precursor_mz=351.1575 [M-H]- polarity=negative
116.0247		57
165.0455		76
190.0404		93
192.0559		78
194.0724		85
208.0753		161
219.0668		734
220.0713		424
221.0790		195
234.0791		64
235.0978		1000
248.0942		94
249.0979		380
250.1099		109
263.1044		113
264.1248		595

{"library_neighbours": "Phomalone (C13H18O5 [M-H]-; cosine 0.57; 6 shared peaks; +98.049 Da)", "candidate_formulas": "C18H20N6O2 (0.0 ppm), C26H21F (+5.8 ppm), C19H29O2PS (+6.2 ppm), C14H25F5O4 (-7.2 ppm); 56 CHNOPSFCl formulas within 10 ppm", "formula": "C18H20N6O2", "precursor_ion": "C18H19N6O2-", "fragments": "264.1248 C15H14N5-; 263.1044 C14H11N6-; 250.1099 C14H12N5-; 248.0942 C14H10N5-; 194.0724 C12H8N3-; 192.0559 C12H6N3-; 165.0455 C11H5N2-; 116.0247 C6H2N3-", "smiles": "CC(C)n1ncc2c(C(=O)O)cc(C=Cc3cnc(N(C)C)nc3)nc21", "instrument": "Bruker timsTOF Pro 2", "collision_energy": "60 eV", "ccs": "202.7"}
